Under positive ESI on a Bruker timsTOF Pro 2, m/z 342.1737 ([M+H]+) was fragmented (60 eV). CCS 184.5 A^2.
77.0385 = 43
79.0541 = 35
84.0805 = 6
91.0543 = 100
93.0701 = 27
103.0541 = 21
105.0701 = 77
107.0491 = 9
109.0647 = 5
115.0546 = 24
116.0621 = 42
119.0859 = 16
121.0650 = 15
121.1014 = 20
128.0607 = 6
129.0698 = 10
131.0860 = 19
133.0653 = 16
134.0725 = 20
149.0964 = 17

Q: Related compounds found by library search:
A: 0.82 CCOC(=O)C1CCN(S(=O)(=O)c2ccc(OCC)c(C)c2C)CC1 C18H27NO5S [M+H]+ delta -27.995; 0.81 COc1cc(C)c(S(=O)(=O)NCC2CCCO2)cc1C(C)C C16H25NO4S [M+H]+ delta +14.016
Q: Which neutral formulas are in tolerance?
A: C15H21F2N5O2 (+0.3 ppm), C17H27NO4S (+1.0 ppm), C17H25ClFN3O (-1.7 ppm), C18H20FN5O (+3.6 ppm), C10H21F6N5O (+4.1 ppm); 36 CHNOPSFCl formulas within 10 ppm
Q: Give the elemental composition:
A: C17H27NO4S
Q: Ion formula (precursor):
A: C17H28NO4S+
Q: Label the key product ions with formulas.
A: 105.0701 C8H9+, 91.0543 C7H7+, 77.0385 C6H5+
Q: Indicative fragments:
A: 91.0543 = benzyl/tropylium; 77.0385 = phenyl
Q: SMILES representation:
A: CCOc1cc(C)c(S(=O)(=O)NCC2CCCO2)cc1C(C)C
